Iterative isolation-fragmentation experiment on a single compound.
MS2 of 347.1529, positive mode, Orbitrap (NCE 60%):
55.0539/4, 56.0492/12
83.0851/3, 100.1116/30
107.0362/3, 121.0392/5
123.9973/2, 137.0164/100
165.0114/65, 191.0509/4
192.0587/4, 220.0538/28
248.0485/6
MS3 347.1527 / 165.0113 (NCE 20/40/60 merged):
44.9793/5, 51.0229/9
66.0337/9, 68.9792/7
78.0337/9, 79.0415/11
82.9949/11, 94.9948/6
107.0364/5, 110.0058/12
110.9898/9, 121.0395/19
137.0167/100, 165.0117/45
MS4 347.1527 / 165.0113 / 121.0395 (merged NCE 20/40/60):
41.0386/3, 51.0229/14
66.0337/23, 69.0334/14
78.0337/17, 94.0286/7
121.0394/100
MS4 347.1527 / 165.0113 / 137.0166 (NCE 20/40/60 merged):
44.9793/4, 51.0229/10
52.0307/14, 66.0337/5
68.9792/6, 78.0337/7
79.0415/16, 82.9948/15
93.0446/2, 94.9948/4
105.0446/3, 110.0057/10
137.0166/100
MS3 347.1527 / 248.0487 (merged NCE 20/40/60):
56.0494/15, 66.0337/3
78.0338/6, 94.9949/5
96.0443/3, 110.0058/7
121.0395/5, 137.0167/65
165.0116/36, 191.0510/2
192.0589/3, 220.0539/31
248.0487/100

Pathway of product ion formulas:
C17H23N4O2S+, minus C10H18N2O gives C7H5N2OS+, minus CS gives C6H5N2O+
C17H23N4O2S+, minus C10H18N2O gives C7H5N2OS+, minus CO gives C6H5N2S+
C17H23N4O2S+, minus C6H13N gives C11H10N3O2S+
Adduct: [M+H]+
Formula: C17H22N4O2S
Smiles: CCc1nc2sc(C(c3ccco3)N3CCCC(C)C3)c(O)n2n1
